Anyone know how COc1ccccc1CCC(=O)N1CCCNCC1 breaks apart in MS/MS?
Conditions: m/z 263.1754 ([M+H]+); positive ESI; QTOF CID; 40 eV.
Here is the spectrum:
Tall [>30%]: 91.055; 101.108; 121.065; 135.081
Medium [5-30%]: 93.070; 105.070
Short [<5%]: 73.077; 84.081
Collision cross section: 156.2
